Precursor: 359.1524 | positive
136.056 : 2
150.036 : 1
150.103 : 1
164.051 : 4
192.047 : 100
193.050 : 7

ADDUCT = [M+H]+
FORMULA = C18H19FN4O3
FRAGMENTS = 192.047 C10H7FNO2+, 164.051 C9H7FNO+
GROUPS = amide; lactam; benzene ring; pyrazole; aryl fluoride
SMILES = c1c2c(cc(F)c1C(=O)NC1CCOC1c1cnn(C)c1)NC(=O)CC2
INSTRUMENT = Bruker timsTOF Pro 2
COLLISION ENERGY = 40 eV
CCS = 193.4
